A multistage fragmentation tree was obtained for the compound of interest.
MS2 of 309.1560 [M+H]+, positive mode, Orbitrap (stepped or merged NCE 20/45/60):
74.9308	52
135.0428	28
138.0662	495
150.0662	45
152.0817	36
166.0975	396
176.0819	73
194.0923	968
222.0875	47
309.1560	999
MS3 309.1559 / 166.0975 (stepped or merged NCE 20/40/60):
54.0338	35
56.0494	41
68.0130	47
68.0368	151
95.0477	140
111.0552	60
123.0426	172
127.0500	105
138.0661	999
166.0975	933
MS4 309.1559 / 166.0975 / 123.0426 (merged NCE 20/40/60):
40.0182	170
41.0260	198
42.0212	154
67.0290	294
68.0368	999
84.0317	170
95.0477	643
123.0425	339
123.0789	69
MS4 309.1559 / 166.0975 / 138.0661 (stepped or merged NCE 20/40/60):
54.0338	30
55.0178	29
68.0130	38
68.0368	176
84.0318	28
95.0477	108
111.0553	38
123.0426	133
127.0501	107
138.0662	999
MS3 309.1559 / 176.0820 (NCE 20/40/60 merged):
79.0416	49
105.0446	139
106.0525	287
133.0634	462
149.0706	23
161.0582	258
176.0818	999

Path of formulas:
C14H21N4O4+, minus C6H9NO3 gives C8H12N3O+, minus C3H7 gives C5H5N3O+
C14H21N4O4+, minus C6H9NO3 gives C8H12N3O+, minus C2H4 gives C6H8N3O+
C14H21N4O4+, minus C5H11NO3 gives C9H10N3O+
Chemical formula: C14H20N4O4
Enter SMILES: COc1cnc(N2CCOC(C(=O)N3CCOCC3)C2)nc1
